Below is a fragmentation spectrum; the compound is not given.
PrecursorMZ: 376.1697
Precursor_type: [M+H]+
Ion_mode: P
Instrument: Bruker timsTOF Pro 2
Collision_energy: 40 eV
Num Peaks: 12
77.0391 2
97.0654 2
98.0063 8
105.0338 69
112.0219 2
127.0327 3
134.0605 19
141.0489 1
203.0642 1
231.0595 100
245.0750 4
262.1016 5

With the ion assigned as [M+H]+, the free molecule has mass 376.1697 - 1.0073 = 375.1624.
Formula: C19H25N3O3S, +2.0 ppm, RDBE 9 (one of 81 candidates at 10 ppm).
Product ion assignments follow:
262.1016 C13H16N3OS+, loss of C6H10O2
245.0750 C13H13N2OS+, loss of C6H13NO2
231.0595 C12H11N2OS+, loss of C7H15NO2
134.0605 C8H8NO+, loss of C11H18N2O2S
105.0338 C7H5O+, loss of C12H21N3O2S; benzoyl
98.0063 C4H4NS+, loss of C15H22N2O3
Suggested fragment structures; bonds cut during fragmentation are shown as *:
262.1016 *N(C)Cc1csc(CNC(=O)c2ccccc2)n1
231.0595 *Cc1csc(CNC(=O)c2ccccc2)n1
134.0605 *CNC(=O)c1ccccc1
105.0338 *C(=O)c1ccccc1
Name: N-{[4-({[4-(hydroxymethyl)oxan-4-yl](methyl)amino}methyl)-1,3-thiazol-2-yl]methyl}benzamide; Formula: C19H25N3O3S; SMILES: C1COCCC1(CO)N(C)Cc1csc(CNC(=O)c2ccccc2)n1
